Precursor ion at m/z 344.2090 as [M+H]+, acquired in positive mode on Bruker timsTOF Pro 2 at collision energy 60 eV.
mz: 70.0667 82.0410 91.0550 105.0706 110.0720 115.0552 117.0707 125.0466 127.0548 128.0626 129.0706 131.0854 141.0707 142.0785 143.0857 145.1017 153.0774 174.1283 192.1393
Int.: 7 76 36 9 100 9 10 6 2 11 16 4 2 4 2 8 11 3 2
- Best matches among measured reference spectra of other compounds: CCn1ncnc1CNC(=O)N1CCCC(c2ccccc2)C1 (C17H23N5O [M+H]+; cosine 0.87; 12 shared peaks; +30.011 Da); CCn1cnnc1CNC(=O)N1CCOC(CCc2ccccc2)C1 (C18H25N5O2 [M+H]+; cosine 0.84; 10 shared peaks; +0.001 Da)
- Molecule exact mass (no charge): 343.2008
- Formula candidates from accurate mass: C16H30N3O3P (-2.2 ppm), C18H25N5O2 (+2.6 ppm), C10H30ClN9S (-4.7 ppm), C17H29NO6 (+6.5 ppm), C15H26F5N3 (-8.6 ppm); 28 CHNOPSFCl formulas within 10 ppm
- What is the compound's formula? C18H25N5O2
- Total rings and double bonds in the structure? 9
- Deduced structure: n1(CC)ncnc1CNC(=O)N1CCC(c2ccccc2)C(CO)C1
- Compound: (3R,4R)-N-[(1-ethyl-1H-1,2,4-triazol-5-yl)methyl]-3-(hydroxymethyl)-4-phenylpiperidine-1-carboxamide
